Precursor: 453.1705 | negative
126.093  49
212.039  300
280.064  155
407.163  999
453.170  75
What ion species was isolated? [M+HCOO]-
Best-fit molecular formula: C20H28N2O5S
Fragment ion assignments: 407.163 C20H27N2O5S-, 280.064 C13H14NO4S-, 212.039 C9H10NO3S-
Can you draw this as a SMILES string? CC(CC(=O)N1CCOc2ccc(S(C)(=O)=O)cc21)NC(=O)C1CCCCC1
MS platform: Bruker timsTOF Pro 2
Which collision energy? 20 eV
Collision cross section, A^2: 206.3
